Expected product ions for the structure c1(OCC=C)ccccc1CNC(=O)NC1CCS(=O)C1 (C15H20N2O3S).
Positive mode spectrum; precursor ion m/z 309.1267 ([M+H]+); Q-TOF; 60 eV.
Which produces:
[65.039|4 C5H5+, 77.038|10 C6H5+, 79.054|4 C6H7+, 85.011|17 C4H5S+, 91.054|100 C7H7+, 102.037|7 C4H8NS+, 103.021|7 C4H7OS+, 104.063|3 C8H8+, 107.049|20 C7H7O+, 115.055|3 C9H7+, 117.070|3 C9H9+, 119.086|3 C9H11+, 120.048|8 C4H10NOS+, 128.062|5 C10H8+, 131.050|7 C9H7O+, 132.056|9 C9H8O+]
